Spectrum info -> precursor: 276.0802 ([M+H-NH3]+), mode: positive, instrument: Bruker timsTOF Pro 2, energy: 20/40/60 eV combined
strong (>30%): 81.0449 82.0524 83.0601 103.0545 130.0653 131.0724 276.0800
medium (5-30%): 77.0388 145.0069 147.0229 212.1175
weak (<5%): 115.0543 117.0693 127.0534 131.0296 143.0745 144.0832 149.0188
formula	C13H16N4O2S
rdbe	8
smiles	Cn1cnc(S(=O)(=O)NC2Cc3ccccc3C2N)c1
name	N-[(1R,2R)-1-amino-2,3-dihydro-1H-inden-2-yl]-1-methyl-1H-imidazole-4-sulfonamide
